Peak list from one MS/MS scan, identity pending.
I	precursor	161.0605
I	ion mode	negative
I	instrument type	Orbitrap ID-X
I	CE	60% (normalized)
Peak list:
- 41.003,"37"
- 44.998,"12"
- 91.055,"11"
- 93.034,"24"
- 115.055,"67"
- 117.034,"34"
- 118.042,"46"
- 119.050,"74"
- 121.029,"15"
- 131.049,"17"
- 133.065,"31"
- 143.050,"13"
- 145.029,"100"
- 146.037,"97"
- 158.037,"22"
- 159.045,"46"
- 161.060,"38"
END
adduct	[M-H]-
formula	C10H10O2
class	Tetralins
groups	ketone, phenol, benzene ring
smiles	O=C1CCCc2c(O)cccc21
name	5-Hydroxy-1-tetralone
